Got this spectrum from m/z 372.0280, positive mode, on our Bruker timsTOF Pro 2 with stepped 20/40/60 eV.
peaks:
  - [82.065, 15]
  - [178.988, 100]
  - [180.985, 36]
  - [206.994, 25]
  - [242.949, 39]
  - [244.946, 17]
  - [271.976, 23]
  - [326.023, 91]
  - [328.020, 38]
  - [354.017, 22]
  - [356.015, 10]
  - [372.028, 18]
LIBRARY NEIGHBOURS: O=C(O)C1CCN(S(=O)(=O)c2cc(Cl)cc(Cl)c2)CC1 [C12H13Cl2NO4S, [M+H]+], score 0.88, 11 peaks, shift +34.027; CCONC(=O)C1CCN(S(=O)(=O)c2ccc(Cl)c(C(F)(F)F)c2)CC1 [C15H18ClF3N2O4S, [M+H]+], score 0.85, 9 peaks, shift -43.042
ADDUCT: [M+H]+
NEUTRAL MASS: 371.0206
FORMULA: C13H13ClF3NO4S
SMILES: O=C(O)C1CCN(S(=O)(=O)c2ccc(Cl)c(C(F)(F)F)c2)CC1
